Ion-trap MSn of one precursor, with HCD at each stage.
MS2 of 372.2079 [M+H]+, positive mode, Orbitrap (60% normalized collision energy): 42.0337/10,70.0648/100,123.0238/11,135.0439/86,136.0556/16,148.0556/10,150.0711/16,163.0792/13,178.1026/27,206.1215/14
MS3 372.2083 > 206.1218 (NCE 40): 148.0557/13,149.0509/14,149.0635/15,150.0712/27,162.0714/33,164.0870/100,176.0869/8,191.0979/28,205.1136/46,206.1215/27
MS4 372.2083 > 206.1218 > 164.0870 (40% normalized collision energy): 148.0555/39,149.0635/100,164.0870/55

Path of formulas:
C21H27FN3O2+ -(C9H12NO2)-> C12H15FN2+ -(C2H4N)-> C10H11FN+
Give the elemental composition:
C21H26FN3O2
Any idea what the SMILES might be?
COc1ccccc1C(=O)NC(C)c1cc(F)ccc1N1CCN(C)CC1
What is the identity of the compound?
N-{1-[5-fluoro-2-(4-methylpiperazin-1-yl)phenyl]ethyl}-2-methoxybenzamide
